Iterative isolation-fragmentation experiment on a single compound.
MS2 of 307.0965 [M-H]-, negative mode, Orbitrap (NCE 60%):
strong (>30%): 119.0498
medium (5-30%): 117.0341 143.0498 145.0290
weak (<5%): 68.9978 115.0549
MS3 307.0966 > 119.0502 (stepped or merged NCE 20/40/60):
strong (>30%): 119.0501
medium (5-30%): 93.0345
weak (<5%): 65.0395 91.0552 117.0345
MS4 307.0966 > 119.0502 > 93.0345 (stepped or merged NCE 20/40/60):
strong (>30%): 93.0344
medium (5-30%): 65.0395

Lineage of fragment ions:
C19H15O4- -(C11H8O3)-> C8H7O- -(C2H2)-> C6H5O-
1. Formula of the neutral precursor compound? C19H16O4
2. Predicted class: Diarylheptanoids / Linear diarylheptanoids
3. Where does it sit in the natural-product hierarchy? Shikimates and Phenylpropanoids > Diarylheptanoids > Linear diarylheptanoids
4. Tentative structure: O=C(C=Cc1ccc(O)cc1)CC(=O)C=Cc1ccc(O)cc1
5. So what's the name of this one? Bisdemethoxycurcumin
6. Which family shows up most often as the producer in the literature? Zingiberaceae
